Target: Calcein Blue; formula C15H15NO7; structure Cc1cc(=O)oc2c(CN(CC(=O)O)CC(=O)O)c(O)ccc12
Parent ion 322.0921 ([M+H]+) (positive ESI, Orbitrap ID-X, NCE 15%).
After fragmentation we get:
189.0549:17, 134.0447:100, 88.0391:21
